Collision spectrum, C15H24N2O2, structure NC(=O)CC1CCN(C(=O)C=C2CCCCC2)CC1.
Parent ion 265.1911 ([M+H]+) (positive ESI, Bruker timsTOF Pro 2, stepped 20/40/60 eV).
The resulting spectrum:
strong (>30%): 123.0810 143.1184 126.0920 265.1920 82.0651
medium (5-30%): 95.0857 79.0540 169.0977 67.0542 81.0699 81.0335 77.0387
weak (<5%): 83.0492 152.0708 84.0807 93.0702
